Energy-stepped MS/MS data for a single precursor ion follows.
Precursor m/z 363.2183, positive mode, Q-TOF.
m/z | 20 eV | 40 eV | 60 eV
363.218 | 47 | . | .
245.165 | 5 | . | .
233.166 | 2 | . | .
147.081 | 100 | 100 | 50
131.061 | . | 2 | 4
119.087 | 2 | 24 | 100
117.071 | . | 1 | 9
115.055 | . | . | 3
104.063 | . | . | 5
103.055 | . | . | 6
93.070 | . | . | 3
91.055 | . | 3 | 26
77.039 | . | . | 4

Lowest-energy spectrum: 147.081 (C10H11O+) on top. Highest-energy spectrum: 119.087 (C9H11+) on top.
Adduct: [M+H]+
Fragments: 147.081 C10H11O+, 119.087 C9H11+
Formula: C22H26N4O
Smiles: Cc1cc(C)c(C(=O)N2CCN(Cc3nc4ccccc4[nH]3)CC2)c(C)c1
